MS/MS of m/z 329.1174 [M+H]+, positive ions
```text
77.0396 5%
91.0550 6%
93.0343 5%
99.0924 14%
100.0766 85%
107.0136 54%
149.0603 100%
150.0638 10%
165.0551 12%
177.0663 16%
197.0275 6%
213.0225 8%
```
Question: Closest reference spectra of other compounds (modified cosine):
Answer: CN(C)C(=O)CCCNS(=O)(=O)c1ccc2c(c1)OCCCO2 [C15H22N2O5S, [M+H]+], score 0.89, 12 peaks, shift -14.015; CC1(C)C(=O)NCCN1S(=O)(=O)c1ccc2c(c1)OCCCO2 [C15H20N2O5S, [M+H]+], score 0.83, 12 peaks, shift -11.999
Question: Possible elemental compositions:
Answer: C13H18FN4O3P (+0.2 ppm), C9H19Cl2FN8 (+2.3 ppm), C14H20N2O5S (+2.5 ppm), C8H18F5N4O2P (+4.2 ppm); 67 CHNOPSFCl formulas within 10 ppm
Question: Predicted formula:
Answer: C14H20N2O5S
Question: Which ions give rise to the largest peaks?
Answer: 213.0225 C9H9O4S+; 197.0275 C9H9O3S+; 149.0603 C9H9O2+; 107.0136 C6H3O2+; 100.0766 C5H10NO+; 99.0924 C5H11N2+; 91.0550 C7H7+; 77.0396 C6H5+
Question: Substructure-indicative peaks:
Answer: 77.0396 = phenyl
Question: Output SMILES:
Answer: CNC(=O)CCCNS(=O)(=O)c1ccc2c(c1)OCCCO2
Question: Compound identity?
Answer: 4-(3,4-dihydro-2H-1,5-benzodioxepine-7-sulfonamido)-N-methylbutanamide
Question: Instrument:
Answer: Bruker timsTOF Pro 2
Question: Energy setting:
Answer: 40 eV
Question: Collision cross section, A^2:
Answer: 177.9
